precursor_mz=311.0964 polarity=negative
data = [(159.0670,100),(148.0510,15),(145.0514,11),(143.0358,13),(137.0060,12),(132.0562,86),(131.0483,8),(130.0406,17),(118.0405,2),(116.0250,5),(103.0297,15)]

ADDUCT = [M-H]-
FORMULA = C16H16N4OS
GROUPS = alcohol; thioether; benzene ring; pyridine; pyrimidine
SMILES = CSc1ccc(C(O)CNc2ncnc3ncccc23)cc1
INSTRUMENT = Orbitrap ID-X
COLLISION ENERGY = NCE 60%
